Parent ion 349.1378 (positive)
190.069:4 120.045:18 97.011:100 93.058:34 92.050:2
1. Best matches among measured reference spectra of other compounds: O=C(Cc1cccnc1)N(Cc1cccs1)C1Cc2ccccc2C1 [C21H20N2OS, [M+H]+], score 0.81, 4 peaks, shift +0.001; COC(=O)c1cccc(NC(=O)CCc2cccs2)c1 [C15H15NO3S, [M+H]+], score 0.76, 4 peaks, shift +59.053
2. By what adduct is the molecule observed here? [M+H]+
3. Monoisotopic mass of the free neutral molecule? 348.1296
4. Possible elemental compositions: C21H20N2OS (+2.6 ppm), C14H17FN8S (+7.0 ppm), C18H24N2OS2 (-7.1 ppm); 86 CHNOPSFCl formulas within 10 ppm
5. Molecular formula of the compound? C21H20N2OS
6. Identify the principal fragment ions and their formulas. 120.045 C7H6NO+, 97.011 C5H5S+, 93.058 C6H7N+
7. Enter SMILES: O=C(Cc1ccncc1)N(Cc1cccs1)C1Cc2ccccc2C1
8. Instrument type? Bruker timsTOF Pro 2
9. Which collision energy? 40 eV
10. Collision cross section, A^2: 189.5
